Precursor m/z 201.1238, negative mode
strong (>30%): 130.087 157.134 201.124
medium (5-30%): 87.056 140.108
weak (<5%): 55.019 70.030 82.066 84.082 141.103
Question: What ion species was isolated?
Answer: [M-H]-
Question: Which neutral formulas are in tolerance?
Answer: C9H18N2O3 (-3.3 ppm)
Question: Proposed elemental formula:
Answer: C9H18N2O3
Question: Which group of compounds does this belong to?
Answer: Carboxylic acids and derivatives / Amino acids, peptides, and analogues
Question: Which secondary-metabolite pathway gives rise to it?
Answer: Amino acids and Peptides; Small peptides
Question: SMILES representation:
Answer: CC(C)CC(NC(=O)C(C)N)C(=O)O
Question: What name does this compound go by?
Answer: l-alanyl-l-leucine
Question: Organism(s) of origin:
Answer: Streptomyces chrestomyceticus, Panax ginseng
Question: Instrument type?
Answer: Orbitrap ID-X, MSn scans merged into one pseudo-MS2
Question: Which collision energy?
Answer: stepped or merged NCE 20/30/40/60
